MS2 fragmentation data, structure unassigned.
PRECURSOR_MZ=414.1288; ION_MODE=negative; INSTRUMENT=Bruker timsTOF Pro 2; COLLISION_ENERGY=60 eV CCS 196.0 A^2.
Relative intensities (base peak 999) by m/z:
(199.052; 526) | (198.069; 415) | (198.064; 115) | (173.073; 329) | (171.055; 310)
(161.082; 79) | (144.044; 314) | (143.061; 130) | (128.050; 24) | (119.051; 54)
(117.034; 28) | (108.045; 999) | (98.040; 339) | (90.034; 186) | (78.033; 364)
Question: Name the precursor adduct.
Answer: [M+HCOO]-
Question: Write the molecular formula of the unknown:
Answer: C17H18F3N3O3
Question: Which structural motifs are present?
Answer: alcohol, urea, benzene ring, pyrrolidine, trifluoromethyl
Question: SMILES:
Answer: O=C(NCc1coc(-c2ccccc2)n1)N1CC(CO)C(C(F)(F)F)C1
